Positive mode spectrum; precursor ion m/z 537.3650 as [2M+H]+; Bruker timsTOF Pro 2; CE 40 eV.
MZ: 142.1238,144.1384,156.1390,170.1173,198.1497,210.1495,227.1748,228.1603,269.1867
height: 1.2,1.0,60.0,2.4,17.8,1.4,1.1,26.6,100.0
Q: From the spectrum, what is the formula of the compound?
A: C14H24N2O3
Q: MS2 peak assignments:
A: 269.1867 C14H25N2O3+, 198.1497 C11H20NO2+, 156.1390 C9H18NO+
Q: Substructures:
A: amide; alcohol; pyrrolidine
Q: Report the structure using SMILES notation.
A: CCCC1(CO)CCN(C(=O)C2CN(C(C)=O)C2)C1
